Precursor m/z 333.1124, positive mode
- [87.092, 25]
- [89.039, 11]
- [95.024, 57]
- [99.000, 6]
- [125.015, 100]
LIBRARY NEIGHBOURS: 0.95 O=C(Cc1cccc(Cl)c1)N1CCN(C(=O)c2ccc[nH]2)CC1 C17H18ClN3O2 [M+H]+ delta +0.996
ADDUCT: [M+H]+
FORMULA: C16H17ClN4O2
FRAGMENTS: 125.015 C7H6Cl+; 95.024 C4H3N2O+; 89.039 C7H5+; 87.092 C4H11N2+
DIAGNOSTIC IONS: 125.015 = chlorobenzyl
SMILES: O=C(Cc1ccccc1Cl)N1CCN(C(=O)c2cn[nH]c2)CC1
INSTRUMENT: Bruker timsTOF Pro 2
COLLISION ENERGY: 60 eV
